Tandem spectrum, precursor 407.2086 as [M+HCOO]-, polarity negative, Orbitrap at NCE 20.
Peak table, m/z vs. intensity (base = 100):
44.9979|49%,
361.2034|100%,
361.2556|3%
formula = C22H26N4O
fragments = 361.2034 C22H25N4O-
groups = amide; benzene ring; indole; piperidine; pyrazole
smiles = O=C(c1ccnn1C1CCCC1)N1CCC(c2c[nH]c3ccccc23)CC1
